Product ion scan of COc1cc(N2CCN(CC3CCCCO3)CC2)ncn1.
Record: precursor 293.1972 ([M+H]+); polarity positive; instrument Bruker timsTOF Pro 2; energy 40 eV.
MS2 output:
81.070:4 96.045:3 109.076:11 111.056:72 137.072:28 138.070:3 142.123:10 152.082:100 178.098:54 180.114:2 193.109:2 293.198:2
Ion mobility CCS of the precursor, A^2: 174.5
